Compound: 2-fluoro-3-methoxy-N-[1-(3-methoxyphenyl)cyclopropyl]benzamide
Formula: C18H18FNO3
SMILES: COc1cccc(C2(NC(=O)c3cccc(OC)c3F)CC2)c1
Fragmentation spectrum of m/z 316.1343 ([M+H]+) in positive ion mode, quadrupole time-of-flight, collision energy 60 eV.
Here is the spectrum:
74.016:66 "C6H2+",75.023:201 "C6H3+",77.039:624 "C6H5+",81.014:35 "C5H2F+",82.022:108 "C5H3F+",92.026:25 "C6H4O+",95.030:999 "C6H4F+",97.045:133 "C6H6F+",110.017:993 "C6H3FO+",123.035:27,125.040:342 "C7H6FO+",153.035:282 "C8H6FO2+"
CCS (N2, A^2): 172.6
